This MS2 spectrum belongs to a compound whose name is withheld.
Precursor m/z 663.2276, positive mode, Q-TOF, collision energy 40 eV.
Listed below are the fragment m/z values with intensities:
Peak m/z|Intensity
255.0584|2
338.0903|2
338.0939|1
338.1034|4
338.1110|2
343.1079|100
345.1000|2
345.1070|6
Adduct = [2M+Na]+
Precursor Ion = C32H40N4NaO6S2+
Formula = C16H20N2O3S
Groups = amide, benzene ring, morpholine, thiazole
Smiles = CCC1CN(C(=O)COCc2nc3ccccc3s2)CCO1
